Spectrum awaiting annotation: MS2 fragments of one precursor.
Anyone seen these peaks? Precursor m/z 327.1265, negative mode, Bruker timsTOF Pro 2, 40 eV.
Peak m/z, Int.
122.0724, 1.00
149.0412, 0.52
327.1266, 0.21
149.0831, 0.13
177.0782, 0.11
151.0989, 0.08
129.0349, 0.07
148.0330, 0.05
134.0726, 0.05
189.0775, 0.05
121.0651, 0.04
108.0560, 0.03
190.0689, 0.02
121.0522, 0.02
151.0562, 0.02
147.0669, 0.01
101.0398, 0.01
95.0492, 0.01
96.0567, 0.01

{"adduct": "[M-H]-", "neutral_mass": "328.1336", "formula": "C17H17FN4O2", "rdbe": "11", "smiles": "Cc1nc(C2CCN(C(=O)c3cc4c(C)ccc(F)c4o3)C2)n[nH]1"}
